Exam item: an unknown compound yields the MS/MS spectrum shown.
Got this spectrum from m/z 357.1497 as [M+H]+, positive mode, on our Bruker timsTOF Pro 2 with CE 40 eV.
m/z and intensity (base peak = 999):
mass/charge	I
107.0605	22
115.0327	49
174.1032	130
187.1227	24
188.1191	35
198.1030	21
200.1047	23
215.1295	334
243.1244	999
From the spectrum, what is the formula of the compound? C17H20N6OS
Proper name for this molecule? 2-[1-(4,6-dimethylpyrimidin-2-yl)-3,5-dimethyl-1H-pyrazol-4-yl]-N-(4-methyl-1,3-thiazol-2-yl)acetamide
Proposed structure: Cc1cc(C)nc(-n2nc(C)c(CC(=O)Nc3nc(C)cs3)c2C)n1
